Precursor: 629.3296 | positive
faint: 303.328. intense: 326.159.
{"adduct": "[2M+Na]+", "formula": "C15H21N5O2", "fragments": "326.159 C15H21N5NaO2+", "instrument": "Bruker timsTOF Pro 2", "collision_energy": "stepped 20/40/60 eV", "ccs": "239.9"}
